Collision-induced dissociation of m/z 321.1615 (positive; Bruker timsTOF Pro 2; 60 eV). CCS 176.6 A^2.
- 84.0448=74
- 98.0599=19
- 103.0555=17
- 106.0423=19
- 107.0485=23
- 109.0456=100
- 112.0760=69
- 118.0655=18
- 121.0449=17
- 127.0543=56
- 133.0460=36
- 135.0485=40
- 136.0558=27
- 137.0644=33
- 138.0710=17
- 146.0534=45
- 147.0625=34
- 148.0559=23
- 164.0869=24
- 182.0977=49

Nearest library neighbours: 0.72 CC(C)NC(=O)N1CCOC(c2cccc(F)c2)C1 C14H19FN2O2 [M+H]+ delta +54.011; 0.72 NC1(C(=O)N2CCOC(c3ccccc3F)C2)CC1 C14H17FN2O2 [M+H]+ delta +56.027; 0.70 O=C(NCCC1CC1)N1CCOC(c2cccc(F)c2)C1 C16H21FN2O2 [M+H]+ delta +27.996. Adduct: [M+H]+. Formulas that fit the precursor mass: C9H23ClF2N6O2 (+1.0 ppm), C8H23F2N6O3P (+1.5 ppm), C17H21FN2O3 (+1.9 ppm), C10H18F2N8O2 (+6.7 ppm), C10H24N8S2 (-7.2 ppm); 33 CHNOPSFCl formulas within 10 ppm. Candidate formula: C17H21FN2O3. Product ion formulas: 182.0977 C10H13FNO+, 127.0543 C10H7+, 112.0760 C6H10NO+, 109.0456 C7H6F+, 84.0448 C4H6NO+. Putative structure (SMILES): CCN1CC(C(=O)N2CCOC(c3cccc(F)c3)C2)CC1=O.
